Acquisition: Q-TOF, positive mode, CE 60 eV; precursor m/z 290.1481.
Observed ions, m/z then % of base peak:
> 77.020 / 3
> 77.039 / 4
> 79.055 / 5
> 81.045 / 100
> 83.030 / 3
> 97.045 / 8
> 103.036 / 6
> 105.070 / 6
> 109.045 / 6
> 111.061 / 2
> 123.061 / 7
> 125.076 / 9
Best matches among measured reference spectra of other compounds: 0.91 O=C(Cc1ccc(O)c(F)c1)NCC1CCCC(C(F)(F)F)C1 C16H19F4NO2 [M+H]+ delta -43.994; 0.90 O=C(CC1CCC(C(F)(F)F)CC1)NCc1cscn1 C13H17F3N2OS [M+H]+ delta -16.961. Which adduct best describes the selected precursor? [M+H]+. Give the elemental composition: C13H18F3N3O. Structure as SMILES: O=C(CC1CCC(C(F)(F)F)CC1)NCc1ncc[nH]1. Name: N-[(1H-imidazol-2-yl)methyl]-2-[4-(trifluoromethyl)cyclohexyl]acetamide.
